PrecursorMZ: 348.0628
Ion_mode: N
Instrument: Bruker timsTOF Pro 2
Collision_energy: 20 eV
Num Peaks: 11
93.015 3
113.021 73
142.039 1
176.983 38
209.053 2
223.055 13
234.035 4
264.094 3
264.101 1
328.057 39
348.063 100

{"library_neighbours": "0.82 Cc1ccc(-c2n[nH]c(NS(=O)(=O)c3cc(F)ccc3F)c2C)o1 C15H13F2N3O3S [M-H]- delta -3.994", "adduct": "[M-H]-", "neutral_mass": "349.0697", "formula": "C16H13F2N3O2S", "smiles": "N#Cc1ccc(NC2CC2)c(NS(=O)(=O)c2c(F)cccc2F)c1"}
